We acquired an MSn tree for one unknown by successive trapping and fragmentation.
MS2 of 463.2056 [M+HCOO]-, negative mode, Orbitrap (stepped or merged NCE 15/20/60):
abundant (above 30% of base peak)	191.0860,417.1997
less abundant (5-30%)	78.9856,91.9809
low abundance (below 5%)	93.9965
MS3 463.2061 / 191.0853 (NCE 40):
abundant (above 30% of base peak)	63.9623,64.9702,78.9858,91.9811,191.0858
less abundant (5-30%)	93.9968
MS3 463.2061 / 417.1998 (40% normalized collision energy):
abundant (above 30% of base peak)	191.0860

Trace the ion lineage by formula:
C19H35N4O5S2-, minus C12H20N2O3S gives C7H15N2O2S-
C19H35N4O5S2-, minus CH2O2 gives C18H33N4O3S2-
Assigned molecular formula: C18H34N4O3S2. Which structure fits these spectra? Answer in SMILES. CS(=O)(=O)NCC1CCCCN1C(=O)NCC1(N2CCSCC2)CCCC1.
